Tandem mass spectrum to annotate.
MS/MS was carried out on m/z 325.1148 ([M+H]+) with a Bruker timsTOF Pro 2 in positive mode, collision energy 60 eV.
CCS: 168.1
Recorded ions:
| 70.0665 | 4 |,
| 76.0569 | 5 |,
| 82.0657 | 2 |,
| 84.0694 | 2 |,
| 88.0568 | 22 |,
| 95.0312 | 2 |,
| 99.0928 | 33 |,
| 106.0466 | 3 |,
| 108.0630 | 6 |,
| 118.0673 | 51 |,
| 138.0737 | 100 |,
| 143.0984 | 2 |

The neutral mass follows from [M+H]+ as 325.1148 - 1.0073 = 324.1075 Da.
62 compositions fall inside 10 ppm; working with C11H18F2N4O3S (+2.3 ppm; RDBE 4).
My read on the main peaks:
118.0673 C5H9FNO+, loss of C6H10FN3O2S
108.0630 C4H8F2N+, loss of C7H11N3O3S
99.0928 C5H11N2+, loss of C6H8F2N2O3S
88.0568 C4H7FN+, loss of C7H12FN3O3S
76.0569 C3H7FN+, loss of C8H12FN3O3S
Pieces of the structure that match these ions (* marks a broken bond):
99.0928 *CN1CCN(*)CC1
The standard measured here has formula C11H18F2N4O3S and structure Cn1nccc1S(=O)(=O)N1CCN(CC(F)(F)CO)CC1.
